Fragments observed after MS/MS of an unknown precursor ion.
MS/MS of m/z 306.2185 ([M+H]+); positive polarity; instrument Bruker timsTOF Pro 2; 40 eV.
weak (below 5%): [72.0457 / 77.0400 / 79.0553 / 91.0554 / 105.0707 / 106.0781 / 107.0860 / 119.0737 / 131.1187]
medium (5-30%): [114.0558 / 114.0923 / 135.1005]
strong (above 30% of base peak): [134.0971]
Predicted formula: C17H27N3O2. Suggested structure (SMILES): Cc1cc(C)cc(NCCC(=O)NCCC(=O)NC(C)C)c1.
